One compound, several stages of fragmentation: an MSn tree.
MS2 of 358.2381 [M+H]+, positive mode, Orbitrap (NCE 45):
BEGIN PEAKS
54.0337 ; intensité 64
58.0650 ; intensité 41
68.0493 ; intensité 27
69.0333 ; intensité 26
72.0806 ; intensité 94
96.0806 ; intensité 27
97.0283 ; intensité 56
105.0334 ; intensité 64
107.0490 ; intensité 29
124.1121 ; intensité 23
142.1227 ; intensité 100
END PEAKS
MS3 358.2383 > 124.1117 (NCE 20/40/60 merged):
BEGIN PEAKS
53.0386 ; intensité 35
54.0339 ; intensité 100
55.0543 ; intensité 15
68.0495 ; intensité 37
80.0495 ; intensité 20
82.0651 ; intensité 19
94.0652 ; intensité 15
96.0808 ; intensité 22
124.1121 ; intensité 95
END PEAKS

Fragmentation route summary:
C22H32NO3+ -(C14H18O3)-> C8H14N+
What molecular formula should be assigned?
C22H31NO3
Proposed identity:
oxybutynin
Compound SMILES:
CCN(CC)CC#CCOC(=O)C(O)(c1ccccc1)C1CCCCC1
